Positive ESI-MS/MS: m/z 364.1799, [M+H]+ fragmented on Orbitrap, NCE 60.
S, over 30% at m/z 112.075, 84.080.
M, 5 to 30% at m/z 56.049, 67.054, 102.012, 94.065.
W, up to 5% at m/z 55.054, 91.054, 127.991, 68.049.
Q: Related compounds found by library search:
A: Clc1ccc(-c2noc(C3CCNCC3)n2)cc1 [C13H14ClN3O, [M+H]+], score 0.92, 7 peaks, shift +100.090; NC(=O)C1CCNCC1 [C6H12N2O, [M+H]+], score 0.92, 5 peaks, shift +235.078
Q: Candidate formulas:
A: C17H25N5O2S (-0.8 ppm), C17H31ClNO3P (-1.1 ppm), C13H28ClF2N3O4 (-2.8 ppm), C12H20F3N9O (-4.6 ppm); 25 CHNOPSFCl formulas within 5 ppm
Q: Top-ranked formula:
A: C17H25N5O2S
Q: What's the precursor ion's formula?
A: C17H26N5O2S+
Q: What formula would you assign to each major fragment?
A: 112.075 C6H10NO+; 102.012 C2H4N3S+; 84.080 C5H10N+; 67.054 C5H7+; 56.049 C3H6N+
Q: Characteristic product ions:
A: 84.080 = tetrahydropyridinium (piperidine type)
Q: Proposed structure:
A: O=C(Nc1nncs1)C1CCN(C(=O)NCC2CC3CCC2C3)CC1
Q: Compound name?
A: N1-({bicyclo[2.2.1]heptan-2-yl}methyl)-N4-(1,3,4-thiadiazol-2-yl)piperidine-1,4-dicarboxamide
